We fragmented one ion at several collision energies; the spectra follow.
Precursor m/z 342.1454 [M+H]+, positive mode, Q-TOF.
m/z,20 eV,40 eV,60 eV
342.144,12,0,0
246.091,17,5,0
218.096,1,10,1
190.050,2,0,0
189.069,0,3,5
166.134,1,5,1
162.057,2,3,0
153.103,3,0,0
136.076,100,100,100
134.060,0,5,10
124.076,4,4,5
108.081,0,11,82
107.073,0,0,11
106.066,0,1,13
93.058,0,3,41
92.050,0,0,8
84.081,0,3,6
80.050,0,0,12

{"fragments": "136.076 C8H10NO+, 134.060 C8H8NO+, 108.081 C7H10N+, 107.073 C7H9N+, 106.066 C7H8N+, 93.058 C6H7N+, 80.050 C5H6N+", "formula": "C18H19N3O4", "smiles": "Cc1cc(C)c(CNC(=O)CN2C(=O)COc3ccccc32)c(=O)[nH]1"}
